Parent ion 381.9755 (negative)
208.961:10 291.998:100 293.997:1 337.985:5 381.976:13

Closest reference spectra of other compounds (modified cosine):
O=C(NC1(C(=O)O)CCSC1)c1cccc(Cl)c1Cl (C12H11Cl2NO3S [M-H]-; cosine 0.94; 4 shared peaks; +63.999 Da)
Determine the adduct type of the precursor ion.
[M-H]-
Composition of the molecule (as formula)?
C15H14BrNO4S
Report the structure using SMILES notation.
Cc1c(C(=O)NC2(C(=O)O)CCSC2)oc2ccc(Br)cc12
Compound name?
3-(5-bromo-3-methyl-1-benzofuran-2-amido)thiolane-3-carboxylic acid
MS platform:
Bruker timsTOF Pro 2
Which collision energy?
20 eV
Collision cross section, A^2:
197.3
